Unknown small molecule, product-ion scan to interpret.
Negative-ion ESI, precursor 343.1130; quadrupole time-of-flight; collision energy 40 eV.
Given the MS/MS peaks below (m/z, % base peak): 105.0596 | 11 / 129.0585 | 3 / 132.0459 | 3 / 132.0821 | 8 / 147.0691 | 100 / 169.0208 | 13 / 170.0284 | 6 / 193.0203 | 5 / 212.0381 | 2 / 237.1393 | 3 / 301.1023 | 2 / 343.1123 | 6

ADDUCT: [M-H]-
FORMULA: C18H20N2O3S
SMILES: CC(=O)Nc1cc(S(=O)(=O)Nc2ccc3c(c2)CCC3)ccc1C
